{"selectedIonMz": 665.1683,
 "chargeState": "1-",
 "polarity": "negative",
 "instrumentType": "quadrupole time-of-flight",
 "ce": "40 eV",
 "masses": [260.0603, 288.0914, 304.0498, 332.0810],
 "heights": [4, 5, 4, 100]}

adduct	[2M-H]-
formula	C16H16ClN3O3
smiles	C(=O)(O)C1(NC(=O)c2cnn(Cc3ccccc3Cl)c2)CCC1
name	1-{1-[(2-chlorophenyl)methyl]-1H-pyrazole-4-amido}cyclobutane-1-carboxylic acid
